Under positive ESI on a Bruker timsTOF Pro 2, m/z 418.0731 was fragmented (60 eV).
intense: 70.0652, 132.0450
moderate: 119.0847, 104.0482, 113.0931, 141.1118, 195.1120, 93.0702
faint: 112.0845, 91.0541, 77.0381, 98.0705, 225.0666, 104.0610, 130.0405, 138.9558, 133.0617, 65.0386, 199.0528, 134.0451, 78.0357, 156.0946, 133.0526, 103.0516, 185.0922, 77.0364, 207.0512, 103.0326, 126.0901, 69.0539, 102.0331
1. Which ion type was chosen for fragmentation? [M+H]+
2. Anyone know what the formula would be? C20H17Cl2N3O3
3. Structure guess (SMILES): O=C(Nc1ccc(Cl)cc1Cl)C1CCCN1C(=O)Cc1noc2ccccc12
4. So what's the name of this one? 1-[2-(1,2-benzoxazol-3-yl)acetyl]-N-(2,4-dichlorophenyl)pyrrolidine-2-carboxamide
